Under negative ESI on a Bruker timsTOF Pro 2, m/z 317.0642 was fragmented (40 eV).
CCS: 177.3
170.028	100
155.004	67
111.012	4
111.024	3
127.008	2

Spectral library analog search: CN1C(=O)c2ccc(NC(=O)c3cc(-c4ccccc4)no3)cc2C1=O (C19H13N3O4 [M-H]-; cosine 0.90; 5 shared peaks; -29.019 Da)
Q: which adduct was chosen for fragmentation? [M-H]-
Q: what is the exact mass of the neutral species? 318.0708
Which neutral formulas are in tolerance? C12H18N2O4S2 (+2.1 ppm), C11H20ClFO5S (+3.4 ppm), C17H12F2O4 (+3.5 ppm), C12H13ClF2N4O2 (+6.2 ppm); 80 CHNOPSFCl formulas within 10 ppm
Composition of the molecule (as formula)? C12H18N2O4S2
What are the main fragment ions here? 170.028 C7H8NO2S-, 155.004 C6H5NO2S-
For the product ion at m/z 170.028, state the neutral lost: C5H9NO2S
Which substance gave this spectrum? methyl 5-methyl-2-[2-(1-methylcyclopropanesulfonamido)ethyl]-1,3-thiazole-4-carboxylate
Identify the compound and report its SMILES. n1c(CCNS(=O)(=O)C2(C)CC2)sc(C)c1C(=O)OC
